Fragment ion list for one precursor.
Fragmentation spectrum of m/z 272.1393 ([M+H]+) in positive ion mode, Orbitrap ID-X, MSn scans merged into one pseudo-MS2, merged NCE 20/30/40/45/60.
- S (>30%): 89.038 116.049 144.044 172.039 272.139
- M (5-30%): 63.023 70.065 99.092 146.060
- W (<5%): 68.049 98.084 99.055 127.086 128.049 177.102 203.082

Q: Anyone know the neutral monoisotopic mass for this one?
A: 271.1321
Q: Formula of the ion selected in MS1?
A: C15H18N3O2+
Q: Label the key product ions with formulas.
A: 172.039 C10H6NO2+, 144.044 C9H6NO+, 116.049 C8H6N+
Q: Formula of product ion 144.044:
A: C9H6NO+
Q: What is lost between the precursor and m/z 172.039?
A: C5H12N2
Q: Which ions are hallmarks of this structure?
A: 70.065 = pyrrolinium (proline/pyrrolidine immonium)
Q: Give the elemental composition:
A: C15H17N3O2
Q: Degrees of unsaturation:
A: 9
Q: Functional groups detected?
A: amide, secondary amine, benzene ring, pyridine, pyrrolidine
Q: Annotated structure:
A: CN(C(=O)c1cc(=O)[nH]c2ccccc12)C1CCNC1
